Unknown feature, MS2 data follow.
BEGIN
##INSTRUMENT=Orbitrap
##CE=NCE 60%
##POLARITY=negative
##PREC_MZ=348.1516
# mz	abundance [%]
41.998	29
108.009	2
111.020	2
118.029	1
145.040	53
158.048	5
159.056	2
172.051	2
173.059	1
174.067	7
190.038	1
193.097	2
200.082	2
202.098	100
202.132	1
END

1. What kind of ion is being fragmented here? [M-H]-
2. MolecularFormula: C18H21F2N3O2
3. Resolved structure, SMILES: CCN(Cc1nc2ccccc2c(=O)[nH]1)C(=O)C1CCC(F)(F)CC1
